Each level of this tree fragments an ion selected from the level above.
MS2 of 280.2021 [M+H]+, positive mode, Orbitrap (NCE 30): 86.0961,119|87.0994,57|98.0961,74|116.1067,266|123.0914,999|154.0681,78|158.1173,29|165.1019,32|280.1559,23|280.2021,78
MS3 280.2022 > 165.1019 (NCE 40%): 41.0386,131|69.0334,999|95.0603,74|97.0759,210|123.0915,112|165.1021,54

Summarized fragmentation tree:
C15H26N3O2+ -(C6H13NO)-> C9H13N2O+
Assigned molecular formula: C15H25N3O2. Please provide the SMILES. CCC1CN(C(=O)CC(C)c2c(C)n[nH]c2C)CC1O. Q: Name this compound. 3-(3,5-dimethyl-1H-pyrazol-4-yl)-1-(3-ethyl-4-hydroxypyrrolidin-1-yl)butan-1-one.
